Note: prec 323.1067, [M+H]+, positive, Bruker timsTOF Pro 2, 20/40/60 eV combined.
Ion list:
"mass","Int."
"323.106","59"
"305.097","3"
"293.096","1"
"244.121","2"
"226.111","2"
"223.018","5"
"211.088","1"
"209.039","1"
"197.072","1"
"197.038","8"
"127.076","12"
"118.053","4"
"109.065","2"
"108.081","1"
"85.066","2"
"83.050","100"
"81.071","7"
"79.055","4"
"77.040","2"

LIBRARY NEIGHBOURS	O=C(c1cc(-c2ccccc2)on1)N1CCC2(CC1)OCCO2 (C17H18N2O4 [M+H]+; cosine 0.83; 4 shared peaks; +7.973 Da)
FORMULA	C15H18N2O4S
PRECURSOR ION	C15H19N2O4S+
GROUPS	sulfone; benzene ring
SMILES	c1cc(S(C)(=O)=O)ccc1-c1noc(CC2CCOCC2)n1
